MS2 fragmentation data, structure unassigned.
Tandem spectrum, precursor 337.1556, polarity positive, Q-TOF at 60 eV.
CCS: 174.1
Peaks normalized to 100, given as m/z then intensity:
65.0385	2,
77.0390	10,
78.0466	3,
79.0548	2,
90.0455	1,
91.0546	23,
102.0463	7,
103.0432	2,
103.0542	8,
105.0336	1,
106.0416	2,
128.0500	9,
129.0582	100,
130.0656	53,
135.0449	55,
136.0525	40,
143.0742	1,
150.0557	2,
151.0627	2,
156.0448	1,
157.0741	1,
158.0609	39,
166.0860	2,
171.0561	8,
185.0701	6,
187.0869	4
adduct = [M+H]+
formula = C20H20N2O3
smiles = COc1cccc(CN(C)C(=O)c2cccc3ncccc23)c1OC
